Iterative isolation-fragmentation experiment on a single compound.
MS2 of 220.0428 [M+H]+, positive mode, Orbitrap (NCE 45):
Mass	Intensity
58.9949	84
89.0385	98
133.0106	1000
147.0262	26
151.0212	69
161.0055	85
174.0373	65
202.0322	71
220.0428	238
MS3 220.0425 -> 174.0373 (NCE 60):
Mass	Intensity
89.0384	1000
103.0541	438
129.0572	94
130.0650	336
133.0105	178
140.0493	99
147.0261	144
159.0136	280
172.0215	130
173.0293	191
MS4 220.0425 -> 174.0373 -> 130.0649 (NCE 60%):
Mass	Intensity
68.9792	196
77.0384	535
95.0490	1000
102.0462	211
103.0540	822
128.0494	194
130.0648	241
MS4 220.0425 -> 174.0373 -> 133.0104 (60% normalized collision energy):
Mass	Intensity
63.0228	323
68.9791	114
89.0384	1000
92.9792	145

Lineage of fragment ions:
C11H10NO2S+ -(CH2O2)-> C10H8NS+ -(CS)-> C9H8N+
C11H10NO2S+ -(CH2O2)-> C10H8NS+ -(C2H3N)-> C8H5S+
{"formula": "C11H9NO2S", "smiles": "Cc1nc(C(=O)O)c(-c2ccccc2)s1"}
